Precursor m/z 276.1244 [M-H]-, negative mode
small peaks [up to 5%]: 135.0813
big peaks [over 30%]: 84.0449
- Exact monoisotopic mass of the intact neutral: 277.1314
- Formulas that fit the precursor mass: C15H19NO4 (+1.0 ppm), C12H20FNO5 (-3.2 ppm), C16H20FNS (+5.9 ppm); 15 CHNOPSFCl formulas within 10 ppm
- Suggest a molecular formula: C15H19NO4
- Assign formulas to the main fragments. 84.0449 C4H6NO-
- Groups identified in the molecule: carboxylic acid, amide, methoxy, benzene ring
- What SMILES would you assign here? COc1ccccc1CC(CNC(=O)C1CC1)C(=O)O
- Which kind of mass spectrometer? Bruker timsTOF Pro 2
- CE: 40 eV
- CCS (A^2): 172.2
